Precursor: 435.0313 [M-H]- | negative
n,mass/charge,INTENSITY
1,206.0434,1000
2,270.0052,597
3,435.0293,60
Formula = C19H17FN2O3S3
Smiles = CSc1cccc(NC(=O)c2sccc2S(=O)(=O)N(C)c2ccc(F)cc2)c1
Instrument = Orbitrap ID-X
Collision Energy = NCE 15%
